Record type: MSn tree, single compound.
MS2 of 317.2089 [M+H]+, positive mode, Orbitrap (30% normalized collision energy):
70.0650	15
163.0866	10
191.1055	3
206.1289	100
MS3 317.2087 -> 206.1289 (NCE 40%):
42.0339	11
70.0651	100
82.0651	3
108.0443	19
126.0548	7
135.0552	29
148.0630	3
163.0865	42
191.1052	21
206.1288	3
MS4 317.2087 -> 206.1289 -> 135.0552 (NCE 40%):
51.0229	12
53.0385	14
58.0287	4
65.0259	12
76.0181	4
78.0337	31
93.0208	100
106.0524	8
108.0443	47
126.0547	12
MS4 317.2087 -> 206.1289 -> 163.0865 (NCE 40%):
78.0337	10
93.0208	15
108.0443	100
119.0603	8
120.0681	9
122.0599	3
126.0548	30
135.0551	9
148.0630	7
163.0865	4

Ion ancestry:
C16H25N6O+ -(C5H9N3)-> C11H16N3O+ -(C4H9N)-> C7H7N2O+
C16H25N6O+ -(C5H9N3)-> C11H16N3O+ -(C2H5N)-> C9H11N2O+
Formula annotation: C16H24N6O. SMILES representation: CCn1c(C)nnc1CN1CCN(c2cncc(OC)c2)CC1.
